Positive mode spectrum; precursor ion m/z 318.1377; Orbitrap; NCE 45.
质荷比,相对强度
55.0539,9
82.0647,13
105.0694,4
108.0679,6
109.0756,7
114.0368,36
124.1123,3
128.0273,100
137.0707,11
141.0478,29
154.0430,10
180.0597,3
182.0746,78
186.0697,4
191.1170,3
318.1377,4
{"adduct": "[M+H]+", "neutral_mass": "317.1310", "precursor_ion": "C15H20N5OS+", "formula": "C15H19N5OS", "rdbe": "9", "groups": "piperidine, pyrimidine", "smiles": "c1cnc(OCC2CCCN(c3nnc(C4CC4)s3)C2)nc1"}
